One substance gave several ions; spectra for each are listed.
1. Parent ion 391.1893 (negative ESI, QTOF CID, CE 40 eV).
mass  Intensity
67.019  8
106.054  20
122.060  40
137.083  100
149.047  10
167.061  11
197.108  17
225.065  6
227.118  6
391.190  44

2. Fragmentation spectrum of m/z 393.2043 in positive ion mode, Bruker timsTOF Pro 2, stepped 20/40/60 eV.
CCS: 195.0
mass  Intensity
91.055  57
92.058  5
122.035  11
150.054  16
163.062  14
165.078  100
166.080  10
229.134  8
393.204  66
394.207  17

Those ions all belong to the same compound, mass 392.1966 from 391.1893 as [M-H]-; 392.1970 from 393.2043 as [M+H]+.
{"formula": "C21H24N6O2", "fragments": "from the [M-H]- precursor, 197.108 C13H13N2-; 167.061 C11H7N2-; 137.083 C6H9N4-; 122.060 C7H8NO-; 106.054 C6H6N2-", "smiles": "CN(C)c1ncc(NC(=O)C2CCOC2c2cnn(Cc3ccccc3)c2)cn1"}
